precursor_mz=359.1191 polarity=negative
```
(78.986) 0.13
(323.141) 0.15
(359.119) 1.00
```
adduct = [M+Cl]-
formula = C16H24N2O3S
fragments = 78.986 CH3O2S-
groups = sulfone, urea, benzene ring, pyrrolidine
smiles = CC(C)(C)c1ccc(NC(=O)N2CCC(S(C)(=O)=O)C2)cc1
instrument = Orbitrap ID-X
collision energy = merged NCE 15/20/60
